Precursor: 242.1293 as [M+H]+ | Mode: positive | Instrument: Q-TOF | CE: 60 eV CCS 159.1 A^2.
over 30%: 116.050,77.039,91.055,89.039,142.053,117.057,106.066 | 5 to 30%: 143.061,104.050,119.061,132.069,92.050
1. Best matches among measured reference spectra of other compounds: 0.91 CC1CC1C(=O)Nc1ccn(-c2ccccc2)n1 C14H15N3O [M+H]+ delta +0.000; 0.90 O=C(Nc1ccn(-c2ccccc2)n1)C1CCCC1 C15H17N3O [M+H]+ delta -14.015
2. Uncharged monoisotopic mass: 241.1215
3. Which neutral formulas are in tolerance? C14H15N3O (+2.1 ppm), C11H16FN3O2 (-2.6 ppm), C6H19N5O3S (+4.8 ppm); 10 CHNOPSFCl formulas within 10 ppm
4. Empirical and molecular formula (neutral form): C14H15N3O
5. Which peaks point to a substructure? 77.039 = phenyl
6. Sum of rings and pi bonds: 9
7. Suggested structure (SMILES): O=C(Nc1ccn(-c2ccccc2)n1)C1CCC1
